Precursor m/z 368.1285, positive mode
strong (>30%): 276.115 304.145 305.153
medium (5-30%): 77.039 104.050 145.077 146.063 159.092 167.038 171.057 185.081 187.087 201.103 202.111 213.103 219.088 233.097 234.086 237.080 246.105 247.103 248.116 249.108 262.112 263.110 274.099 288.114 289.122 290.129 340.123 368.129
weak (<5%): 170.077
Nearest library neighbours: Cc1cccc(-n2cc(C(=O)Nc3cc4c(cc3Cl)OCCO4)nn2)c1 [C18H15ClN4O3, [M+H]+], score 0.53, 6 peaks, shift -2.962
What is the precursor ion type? [M+H]+
Q: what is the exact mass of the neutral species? 367.1200
Best-fit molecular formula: C19H18ClN5O
What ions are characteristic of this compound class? 77.039 = phenyl
Present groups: amide, aniline nitrogen, benzene ring, aryl chloride
Translate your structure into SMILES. c1cc(Cl)cc2c1N(C)CCCN2C(=O)c1cn(-c2ccccc2)nn1
Which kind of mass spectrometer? Bruker timsTOF Pro 2
CE: 20/40/60 eV combined
Collision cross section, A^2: 186.7
